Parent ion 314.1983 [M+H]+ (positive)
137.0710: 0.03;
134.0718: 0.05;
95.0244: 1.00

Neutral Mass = 313.1903
Formula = C17H23N5O
Precursor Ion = C17H24N5O+
Fragments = 137.0710 C7H9N2O+, 134.0718 C7H8N3+, 95.0244 C4H3N2O+
Smiles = CC(C)n1ccc(C(=O)N(C)c2cccnc2N2CCCC2)n1
Instrument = Bruker timsTOF Pro 2
Collision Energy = 60 eV
Ccs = 172.9
